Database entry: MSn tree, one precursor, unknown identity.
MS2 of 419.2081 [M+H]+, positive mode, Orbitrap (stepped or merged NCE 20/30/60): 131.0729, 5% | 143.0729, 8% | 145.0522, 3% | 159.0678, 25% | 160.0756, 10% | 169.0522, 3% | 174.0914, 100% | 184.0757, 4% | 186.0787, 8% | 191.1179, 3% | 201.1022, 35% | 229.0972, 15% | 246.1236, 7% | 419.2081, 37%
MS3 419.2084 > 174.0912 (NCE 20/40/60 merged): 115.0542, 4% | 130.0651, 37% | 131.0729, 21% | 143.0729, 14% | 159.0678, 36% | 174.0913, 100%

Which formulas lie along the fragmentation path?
C24H27N4O3+ -(C13H15N3O2)-> C11H12NO+
FORMULA: C24H26N4O3
CLASS: Pyrazoles
SMILES: COc1ccc(-c2n[nH]c(C)c2CC(=O)NCCc2c[nH]c3ccc(OC)cc23)cc1
